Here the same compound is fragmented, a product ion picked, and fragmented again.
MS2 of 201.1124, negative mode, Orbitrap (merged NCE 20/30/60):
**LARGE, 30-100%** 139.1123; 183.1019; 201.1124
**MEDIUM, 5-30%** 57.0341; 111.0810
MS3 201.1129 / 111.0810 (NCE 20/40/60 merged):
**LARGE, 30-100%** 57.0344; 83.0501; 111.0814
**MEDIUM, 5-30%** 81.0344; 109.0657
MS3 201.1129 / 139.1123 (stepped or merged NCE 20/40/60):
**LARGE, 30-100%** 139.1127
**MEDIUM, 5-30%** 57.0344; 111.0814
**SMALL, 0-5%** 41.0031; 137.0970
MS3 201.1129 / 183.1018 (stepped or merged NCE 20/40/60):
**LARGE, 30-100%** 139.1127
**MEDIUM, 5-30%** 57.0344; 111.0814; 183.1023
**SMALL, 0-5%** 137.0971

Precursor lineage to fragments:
C10H17O4-, minus C3H6O3 gives C7H11O-
C10H17O4-, minus CH2O3 gives C9H15O-
C10H17O4-, minus H2O gives C10H15O3-
Adduct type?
[M-H]-
Which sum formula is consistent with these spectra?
C10H18O4
What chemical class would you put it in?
Fatty Acyls / Fatty acids and conjugates
Canonical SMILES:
O=C(O)CCCCCCCCC(=O)O
What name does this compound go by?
sebacic acid
